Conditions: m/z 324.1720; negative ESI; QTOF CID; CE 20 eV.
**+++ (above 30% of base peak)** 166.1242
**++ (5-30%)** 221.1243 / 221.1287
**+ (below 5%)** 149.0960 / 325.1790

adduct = [M-H]-
candidate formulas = C11H25ClFN7O (-0.1 ppm), C19H23N3O2 (+0.8 ppm), C18H28ClNO2 (-4.9 ppm), C17H22F3N3 (+8.3 ppm); 28 CHNOPSFCl formulas within 10 ppm
formula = C19H23N3O2
smiles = c1(-c2noc(CNC(=O)C3C(C=C(C)C)C3(C)C)n2)ccccc1
name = 2,2-dimethyl-3-(2-methylprop-1-en-1-yl)-N-[(3-phenyl-1,2,4-oxadiazol-5-yl)methyl]cyclopropane-1-carboxamide
